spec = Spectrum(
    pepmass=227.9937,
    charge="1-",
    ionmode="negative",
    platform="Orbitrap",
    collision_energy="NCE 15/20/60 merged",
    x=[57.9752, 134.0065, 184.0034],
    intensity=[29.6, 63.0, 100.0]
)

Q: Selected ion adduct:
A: [M-H]-
Q: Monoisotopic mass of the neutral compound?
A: 229.0009
Q: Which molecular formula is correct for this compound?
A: C9H5F2NO2S
Q: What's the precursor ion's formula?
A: C9H4F2NO2S-
Q: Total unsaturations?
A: 7
Q: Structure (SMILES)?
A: O=C(O)C(F)(F)c1nc2ccccc2s1
Q: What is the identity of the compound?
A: 2-(1,3-benzothiazol-2-yl)-2,2-difluoroacetic acid
